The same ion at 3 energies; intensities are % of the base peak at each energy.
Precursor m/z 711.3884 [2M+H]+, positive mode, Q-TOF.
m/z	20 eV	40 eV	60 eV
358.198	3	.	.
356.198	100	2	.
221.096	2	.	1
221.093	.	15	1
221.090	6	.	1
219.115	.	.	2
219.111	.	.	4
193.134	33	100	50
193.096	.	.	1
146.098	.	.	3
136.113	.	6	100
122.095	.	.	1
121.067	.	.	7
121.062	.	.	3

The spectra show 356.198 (C20H26N3O3+) as the strongest signal at low energy, with 136.113 (C9H14N+) taking its place at high energy.
Question: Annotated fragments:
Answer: 356.198 C20H26N3O3+; 221.093 C11H13N2O3+; 193.134 C11H17N2O+; 136.113 C9H14N+
Question: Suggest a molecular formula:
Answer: C20H25N3O3
Question: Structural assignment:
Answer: COc1cccc(CNC(=O)NCC(=O)Nc2c(C)cc(C)cc2C)c1
